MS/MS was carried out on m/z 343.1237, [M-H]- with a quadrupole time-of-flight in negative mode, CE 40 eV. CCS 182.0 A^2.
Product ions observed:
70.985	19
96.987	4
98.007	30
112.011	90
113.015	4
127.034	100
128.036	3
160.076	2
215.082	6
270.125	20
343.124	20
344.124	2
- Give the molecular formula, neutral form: C17H20N4O2S
- What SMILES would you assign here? CNc1snc(C)c1C(=O)NCc1cccc(N2CCCC2=O)c1
